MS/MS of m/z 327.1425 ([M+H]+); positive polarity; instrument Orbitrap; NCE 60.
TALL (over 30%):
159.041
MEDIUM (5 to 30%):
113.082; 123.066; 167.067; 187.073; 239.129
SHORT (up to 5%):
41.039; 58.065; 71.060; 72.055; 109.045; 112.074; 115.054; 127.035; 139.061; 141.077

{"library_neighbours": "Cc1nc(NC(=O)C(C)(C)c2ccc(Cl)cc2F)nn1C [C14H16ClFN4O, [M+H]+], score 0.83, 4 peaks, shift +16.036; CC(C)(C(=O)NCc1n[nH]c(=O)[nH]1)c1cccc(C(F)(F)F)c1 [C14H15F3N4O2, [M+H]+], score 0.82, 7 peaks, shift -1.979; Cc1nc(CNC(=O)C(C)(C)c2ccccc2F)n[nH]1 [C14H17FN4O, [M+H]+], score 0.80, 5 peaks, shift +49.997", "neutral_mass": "326.1354", "formula": "C15H17F3N4O", "rdbe": "8", "smiles": "CC(C)(C(=O)Nc1nc(C)n(C)n1)c1cccc(C(F)(F)F)c1", "name": "N-(1,5-dimethyl-1H-1,2,4-triazol-3-yl)-2-methyl-2-[3-(trifluoromethyl)phenyl]propanamide"}
